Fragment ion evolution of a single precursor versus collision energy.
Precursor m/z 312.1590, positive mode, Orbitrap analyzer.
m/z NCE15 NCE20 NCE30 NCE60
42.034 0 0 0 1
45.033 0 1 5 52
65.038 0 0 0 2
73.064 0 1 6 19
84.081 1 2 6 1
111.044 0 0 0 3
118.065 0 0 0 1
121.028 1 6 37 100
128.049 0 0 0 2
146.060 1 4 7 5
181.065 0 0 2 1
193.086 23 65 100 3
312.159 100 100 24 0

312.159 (C19H22NO3+) dominates at low energy and 121.028 (C7H5O2+) at high energy.
1. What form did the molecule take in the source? [M+H]+
2. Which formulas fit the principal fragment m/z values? 193.086 C11H13O3+; 121.028 C7H5O2+; 73.064 C4H9O+; 45.033 C2H5O+
3. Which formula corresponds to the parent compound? C19H21NO3
4. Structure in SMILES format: CCOCCOc1ccc(C(=O)N2CCc3ccccc32)cc1
